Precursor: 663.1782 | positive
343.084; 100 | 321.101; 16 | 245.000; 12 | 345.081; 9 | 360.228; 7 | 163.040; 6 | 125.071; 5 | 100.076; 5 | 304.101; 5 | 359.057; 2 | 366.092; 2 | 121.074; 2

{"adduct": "[2M+Na]+", "formula": "C14H16N4O3S", "fragments": "343.084 C14H16N4NaO3S+; 125.071 C6H9N2O+", "rdbe": "9", "smiles": "Cc1cccc(S(=O)(=O)Nc2nnc(CC(C)C)o2)c1C#N", "instrument": "Bruker timsTOF Pro 2", "collision_energy": "20/40/60 eV combined", "ccs": "252.3"}
